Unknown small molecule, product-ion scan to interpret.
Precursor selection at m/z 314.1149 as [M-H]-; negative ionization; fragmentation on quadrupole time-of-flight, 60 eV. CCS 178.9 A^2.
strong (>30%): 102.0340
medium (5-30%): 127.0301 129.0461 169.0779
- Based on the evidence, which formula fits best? C16H17N3O4
- Proposed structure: O=C(O)CC1(NC(=O)c2cnc3ccccc3n2)CCOCC1
